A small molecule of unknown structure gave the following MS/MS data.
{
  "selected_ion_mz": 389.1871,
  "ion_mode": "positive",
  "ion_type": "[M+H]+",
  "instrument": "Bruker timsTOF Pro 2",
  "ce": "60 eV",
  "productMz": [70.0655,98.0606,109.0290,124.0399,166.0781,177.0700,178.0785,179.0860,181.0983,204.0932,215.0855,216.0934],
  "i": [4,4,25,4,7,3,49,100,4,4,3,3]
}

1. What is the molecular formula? C24H24N2O3
2. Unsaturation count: 14
3. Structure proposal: Cc1occc1C(=O)NCc1ccccc1-c1ccc(CN2CCCC2=O)cc1
4. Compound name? 2-methyl-N-({4'-[(2-oxopyrrolidin-1-yl)methyl]-[1,1'-biphenyl]-2-yl}methyl)furan-3-carboxamide
